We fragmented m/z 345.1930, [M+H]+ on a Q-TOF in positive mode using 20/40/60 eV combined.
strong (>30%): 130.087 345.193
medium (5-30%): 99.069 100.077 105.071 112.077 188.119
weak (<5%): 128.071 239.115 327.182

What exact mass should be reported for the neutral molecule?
344.1848
Precursor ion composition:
C18H25N4O3+
Fragment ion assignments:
327.182 C18H23N4O2+; 239.115 C10H15N4O3+; 188.119 C11H14N3+; 130.087 C6H12NO2+; 112.077 C6H10NO+; 105.071 C8H9+; 100.077 C5H10NO+
Give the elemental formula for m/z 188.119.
C11H14N3+
Which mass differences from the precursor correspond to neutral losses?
H2O (water) to 327.182
Chemical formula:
C18H24N4O3
Degree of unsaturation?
9
Structural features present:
alcohol; tertiary amine; benzene ring; pyrazole
Best-matching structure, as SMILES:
Cc1cccc(Cn2[nH]ccc2=NC(=O)CN2CCOCC(O)C2)c1
